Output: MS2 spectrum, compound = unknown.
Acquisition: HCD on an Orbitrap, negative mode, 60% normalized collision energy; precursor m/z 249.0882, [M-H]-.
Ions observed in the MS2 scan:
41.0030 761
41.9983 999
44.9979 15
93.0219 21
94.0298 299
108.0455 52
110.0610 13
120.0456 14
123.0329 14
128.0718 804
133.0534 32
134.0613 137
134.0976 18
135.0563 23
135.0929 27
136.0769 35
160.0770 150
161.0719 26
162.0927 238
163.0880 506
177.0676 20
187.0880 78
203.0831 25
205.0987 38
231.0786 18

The [M-H]- assignment implies a neutral mass of 249.0882 + 1.0073 = 250.0955 Da.
Got 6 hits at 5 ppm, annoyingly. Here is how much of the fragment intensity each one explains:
C12H14N2O4 +0.5 ppm, 100%
C10H16F2N2OS +1.3 ppm, 73%
C7H15ClN6O2 +3.9 ppm, 80%
C9H15FN2O5 -4.1 ppm, 70%
C7H15ClN6O2 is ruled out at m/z 187.0880, a fragment that C12H14N2O4 explains as C11H11N2O-.
Formula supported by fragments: C12H14N2O4, +0.5 ppm, RDBE 7.
Explained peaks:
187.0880 C11H11N2O-, loss of CH2O3
163.0880 C9H11N2O-, loss of C3H2O3
128.0718 C6H10NO2-, loss of C6H3NO2
108.0455 C6H6NO-, loss of C6H7NO3
94.0298 C5H4NO-, loss of C7H9NO3
41.9983 CNO-, loss of C11H13NO3; cyanate
41.0030 C2HO-, loss of C10H12N2O3
Substructures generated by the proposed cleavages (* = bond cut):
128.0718 *N1CCCCC1C(=O)O
94.0298 *c1ccc(=O)[nH]c1
The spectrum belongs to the C12H14N2O4 compound O=C(O)C1CCCCN1C(=O)c1ccc(=O)[nH]c1.
